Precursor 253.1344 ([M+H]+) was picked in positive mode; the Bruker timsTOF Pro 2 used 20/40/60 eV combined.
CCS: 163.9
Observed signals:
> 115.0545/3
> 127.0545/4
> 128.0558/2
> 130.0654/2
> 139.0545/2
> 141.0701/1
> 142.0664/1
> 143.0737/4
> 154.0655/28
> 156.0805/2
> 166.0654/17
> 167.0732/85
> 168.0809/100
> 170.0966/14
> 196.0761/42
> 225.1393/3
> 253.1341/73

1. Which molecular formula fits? C16H16N2O
2. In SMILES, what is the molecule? c1(C2CC2C(=O)NC2CC2)ccnc2ccccc12
3. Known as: rac-(1R,2R)-N-cyclopropyl-2-(quinolin-4-yl)cyclopropane-1-carboxamide
